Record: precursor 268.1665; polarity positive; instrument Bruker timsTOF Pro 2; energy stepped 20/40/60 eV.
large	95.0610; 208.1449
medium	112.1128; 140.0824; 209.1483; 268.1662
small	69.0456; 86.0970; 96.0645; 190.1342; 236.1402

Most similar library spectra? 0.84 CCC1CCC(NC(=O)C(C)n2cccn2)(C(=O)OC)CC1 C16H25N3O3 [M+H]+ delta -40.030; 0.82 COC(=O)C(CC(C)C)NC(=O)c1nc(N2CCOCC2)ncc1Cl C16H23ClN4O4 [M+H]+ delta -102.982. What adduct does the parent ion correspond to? [M+H]+. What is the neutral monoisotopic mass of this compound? 267.1583. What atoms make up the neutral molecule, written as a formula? C13H21N3O3. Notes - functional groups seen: ester; amide; methoxy; pyrazole. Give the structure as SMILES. COC(=O)C(NC(=O)C(C)n1cccn1)C(C)(C)C. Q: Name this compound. methyl 3,3-dimethyl-2-[2-(1H-pyrazol-1-yl)propanamido]butanoate.
